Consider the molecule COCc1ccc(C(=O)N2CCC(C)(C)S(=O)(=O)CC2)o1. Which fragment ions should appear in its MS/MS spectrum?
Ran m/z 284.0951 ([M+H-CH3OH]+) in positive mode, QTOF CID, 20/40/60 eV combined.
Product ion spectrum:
MAJOR, >30%	81.0344; 284.0962
MODERATE, 5-30%	256.1015
MINOR, <5%	91.0550; 95.0495; 107.0496; 136.0759; 164.0711
